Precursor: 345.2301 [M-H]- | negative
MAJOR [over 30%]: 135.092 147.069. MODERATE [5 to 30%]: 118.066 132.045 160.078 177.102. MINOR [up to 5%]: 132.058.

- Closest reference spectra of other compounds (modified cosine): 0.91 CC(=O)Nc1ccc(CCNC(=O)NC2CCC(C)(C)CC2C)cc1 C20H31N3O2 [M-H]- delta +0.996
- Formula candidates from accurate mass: C19H30N4O2 (+1.4 ppm), C17H35N2O3P (-3.3 ppm), C14H28F2N8 (-9.0 ppm); 17 CHNOPSFCl formulas within 10 ppm
- What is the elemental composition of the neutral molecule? C19H30N4O2
- What's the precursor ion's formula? C19H29N4O2-
- Total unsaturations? 7
- List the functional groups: amide; tertiary amine; urea; benzene ring; piperidine
- 2D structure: c1cc(NC(C)=O)ccc1CCNC(=O)NC1CCN(CCC)CC1
- Which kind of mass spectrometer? Bruker timsTOF Pro 2
- Which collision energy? 60 eV
- Collision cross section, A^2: 184.1
